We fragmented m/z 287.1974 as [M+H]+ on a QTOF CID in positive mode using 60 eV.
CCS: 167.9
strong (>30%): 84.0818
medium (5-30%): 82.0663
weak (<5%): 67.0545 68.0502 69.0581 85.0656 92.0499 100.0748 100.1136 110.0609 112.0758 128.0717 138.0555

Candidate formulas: C17H25F3 (-2.5 ppm), C14H26N2O4 (+3.0 ppm), C14H26F4O (-6.5 ppm), C14H27ClN4 (-8.0 ppm); 8 CHNOPSFCl formulas within 10 ppm
MolecularFormula: C14H26N2O4
Annotated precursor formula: C14H27N2O4+
Major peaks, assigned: 112.0758 C6H10NO+, 110.0609 C6H8NO+, 84.0818 C5H10N+, 82.0663 C5H8N+
Report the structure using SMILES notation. CCC(CC)(CNC(=O)N1CCC(C)(C(=O)O)C1)OC
